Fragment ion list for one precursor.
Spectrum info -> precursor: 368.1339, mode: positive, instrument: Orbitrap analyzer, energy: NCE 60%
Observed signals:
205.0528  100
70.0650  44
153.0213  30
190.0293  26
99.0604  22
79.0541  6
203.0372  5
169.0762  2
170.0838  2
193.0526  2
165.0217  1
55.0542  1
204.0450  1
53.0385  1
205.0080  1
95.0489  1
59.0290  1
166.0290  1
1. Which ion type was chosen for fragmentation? [M+H]+
2. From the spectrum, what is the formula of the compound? C18H20ClF2N3O
3. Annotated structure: O=C(C1CCC(F)(F)CC1)N1CCCC1c1nc2ccc(Cl)cc2[nH]1
